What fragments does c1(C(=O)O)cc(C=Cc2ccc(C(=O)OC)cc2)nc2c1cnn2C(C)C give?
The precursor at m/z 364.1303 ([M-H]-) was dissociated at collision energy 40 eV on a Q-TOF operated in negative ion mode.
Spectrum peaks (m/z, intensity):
133.0767 : 3, 218.0729 : 17 "C14H8N3-", 219.0865 : 13, 232.0879 : 8 "C15H10N3-", 233.0971 : 41, 234.1093 : 100, 248.0717 : 50, 261.1268 : 19, 276.0787 : 3 "C16H10N3O2-", 276.1507 : 5 "C18H18N3-", 277.0904 : 80, 278.1039 : 40, 293.1297 : 15, 304.1094 : 3 "C18H14N3O2-", 320.1404 : 90 "C19H18N3O2-"
CCS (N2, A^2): 205.3
